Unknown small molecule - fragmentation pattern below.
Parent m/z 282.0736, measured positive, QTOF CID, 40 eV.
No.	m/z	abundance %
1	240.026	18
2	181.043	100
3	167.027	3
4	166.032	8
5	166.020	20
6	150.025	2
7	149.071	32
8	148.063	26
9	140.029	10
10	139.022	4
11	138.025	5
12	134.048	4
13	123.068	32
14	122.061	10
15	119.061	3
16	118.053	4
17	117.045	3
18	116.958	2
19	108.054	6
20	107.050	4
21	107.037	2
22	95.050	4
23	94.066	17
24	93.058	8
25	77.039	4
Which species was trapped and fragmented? [M+H]+
What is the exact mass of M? 281.0657
Report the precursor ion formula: C12H16N3OS2+
Any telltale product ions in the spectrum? 77.039 = phenyl
Elemental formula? C12H15N3OS2
Substructures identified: methoxy; aniline nitrogen; thioether; benzene ring
Q: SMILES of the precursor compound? COc1cccc(Nc2nnc(SC(C)C)s2)c1
What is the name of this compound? N-(3-methoxyphenyl)-5-(propan-2-ylsulfanyl)-1,3,4-thiadiazol-2-amine
